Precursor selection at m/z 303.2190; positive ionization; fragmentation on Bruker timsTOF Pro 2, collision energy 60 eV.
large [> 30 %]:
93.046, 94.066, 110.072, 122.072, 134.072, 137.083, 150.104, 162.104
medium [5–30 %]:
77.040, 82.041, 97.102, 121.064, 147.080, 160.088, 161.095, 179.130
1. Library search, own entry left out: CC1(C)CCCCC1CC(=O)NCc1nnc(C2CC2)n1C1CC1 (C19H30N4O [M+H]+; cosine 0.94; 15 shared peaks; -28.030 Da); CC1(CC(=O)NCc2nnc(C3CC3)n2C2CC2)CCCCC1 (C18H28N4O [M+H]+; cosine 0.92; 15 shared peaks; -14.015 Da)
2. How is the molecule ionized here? [M+H]+
3. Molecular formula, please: C17H26N4O
4. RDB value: 7
5. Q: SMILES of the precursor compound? O=C(CC1CCCCC1)NCc1nnc(C2CC2)n1C1CC1
6. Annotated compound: 2-cyclohexyl-N-[(4,5-dicyclopropyl-4H-1,2,4-triazol-3-yl)methyl]acetamide
